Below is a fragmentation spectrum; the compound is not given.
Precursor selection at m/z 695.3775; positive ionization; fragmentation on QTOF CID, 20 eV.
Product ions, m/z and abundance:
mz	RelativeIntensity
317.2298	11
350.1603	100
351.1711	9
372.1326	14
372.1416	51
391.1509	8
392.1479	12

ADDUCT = [2M+H]+
FORMULA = C18H25N3O4
NAME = N-{[4-(4-methoxyphenyl)oxan-4-yl]methyl}-3-oxopiperazine-1-carboxamide
SMILES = COc1ccc(C2(CNC(=O)N3CCNC(=O)C3)CCOCC2)cc1
